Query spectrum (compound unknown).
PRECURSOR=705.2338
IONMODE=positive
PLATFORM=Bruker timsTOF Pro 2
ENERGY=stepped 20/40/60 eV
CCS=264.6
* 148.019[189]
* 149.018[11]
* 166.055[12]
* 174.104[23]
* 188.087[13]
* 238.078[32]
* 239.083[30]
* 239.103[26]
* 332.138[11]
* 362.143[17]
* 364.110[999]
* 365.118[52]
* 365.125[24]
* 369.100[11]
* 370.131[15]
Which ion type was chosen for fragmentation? [2M+Na]+
Molecule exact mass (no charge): 341.1209
Best-matching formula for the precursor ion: C30H40F2N6NaO6S2+
Can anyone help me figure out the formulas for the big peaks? 364.110 C15H20FN3NaO3S+
Interpret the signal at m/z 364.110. C15H20FN3NaO3S+
Give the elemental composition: C15H20FN3O3S
Equivalents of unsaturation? 7
Annotated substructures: phenol; aniline nitrogen; sulfonamide; benzene ring; pyrazole; aryl fluoride
Resolved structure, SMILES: CC(C)Cn1nc(C)c(S(=O)(=O)Nc2c(O)cccc2F)c1C
